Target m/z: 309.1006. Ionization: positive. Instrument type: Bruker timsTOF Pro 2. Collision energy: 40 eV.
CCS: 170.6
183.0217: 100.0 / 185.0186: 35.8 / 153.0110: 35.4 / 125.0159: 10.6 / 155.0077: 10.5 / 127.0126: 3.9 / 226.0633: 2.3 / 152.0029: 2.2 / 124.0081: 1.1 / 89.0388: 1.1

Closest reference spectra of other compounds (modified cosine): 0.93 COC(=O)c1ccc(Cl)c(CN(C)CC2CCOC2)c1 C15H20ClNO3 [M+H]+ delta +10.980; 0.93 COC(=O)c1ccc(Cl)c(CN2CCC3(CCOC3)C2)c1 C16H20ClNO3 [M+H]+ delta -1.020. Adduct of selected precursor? [M+H]+. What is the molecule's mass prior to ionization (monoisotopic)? 308.0928. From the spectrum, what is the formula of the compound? C15H17ClN2O3. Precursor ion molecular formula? C15H18ClN2O3+. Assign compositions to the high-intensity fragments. 183.0217 C9H8ClO2+; 153.0110 C8H6ClO+; 125.0159 C7H6Cl+. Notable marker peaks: 125.0159 = chlorobenzyl. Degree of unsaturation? 8. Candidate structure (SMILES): COC(=O)c1ccc(Cl)c(CN(C)Cc2cc(C)on2)c1. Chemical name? methyl 4-chloro-3-({methyl[(5-methyl-1,2-oxazol-3-yl)methyl]amino}methyl)benzoate.
